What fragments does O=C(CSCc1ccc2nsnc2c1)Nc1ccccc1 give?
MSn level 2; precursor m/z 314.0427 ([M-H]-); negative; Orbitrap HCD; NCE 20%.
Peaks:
280.0553|100
195.0059|59 "C8H7N2S2-"
179.9825|41 "C7H4N2S2-"
314.0431|35 "C15H12N3OS2-"
134.0614|22 "C8H8NO-"
41.0032|14 "C2HO-"
92.0508|10 "C6H6N-"
161.0182|9
